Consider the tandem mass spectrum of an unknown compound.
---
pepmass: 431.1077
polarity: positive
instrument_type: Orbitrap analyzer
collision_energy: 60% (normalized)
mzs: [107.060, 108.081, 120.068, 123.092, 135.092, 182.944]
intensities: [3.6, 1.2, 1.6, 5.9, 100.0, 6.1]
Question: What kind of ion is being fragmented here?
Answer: [M+H]+
Question: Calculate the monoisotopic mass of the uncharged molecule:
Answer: 430.1004
Question: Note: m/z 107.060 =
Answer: C6H7N2+
Question: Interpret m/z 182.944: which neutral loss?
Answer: C13H20N4O
Question: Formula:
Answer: C20H23BrN4O2
Question: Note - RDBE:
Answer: 11
Question: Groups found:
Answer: amide, benzene ring, pyrrolidine, imidazole, aryl bromide
Question: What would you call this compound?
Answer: 1-(4-bromobenzoyl)-N-({5H,6H,7H,8H-imidazo[1,2-a]pyridin-3-yl}methyl)pyrrolidine-2-carboxamide
Question: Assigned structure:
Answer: O=C(NCc1cnc2n1CCCC2)C1CCCN1C(=O)c1ccc(Br)cc1
